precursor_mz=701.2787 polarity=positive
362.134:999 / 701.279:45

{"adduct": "[2M+Na]+", "formula": "C16H17N7O2", "instrument": "Bruker timsTOF Pro 2", "collision_energy": "stepped 20/40/60 eV", "ccs": "256.7"}
